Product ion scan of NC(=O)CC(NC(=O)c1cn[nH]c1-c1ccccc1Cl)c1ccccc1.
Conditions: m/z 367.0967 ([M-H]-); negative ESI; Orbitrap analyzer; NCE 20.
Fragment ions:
S [over 30%]: 184.0511 [C10H6N3O-] 220.0278 [C10H7ClN3O-] 367.0966 [C19H16ClN4O2-]
M [5 to 30%]: 177.0220 [C9H6ClN2-] 308.0594 [C17H11ClN3O-] 331.1199 [C19H15N4O2-]
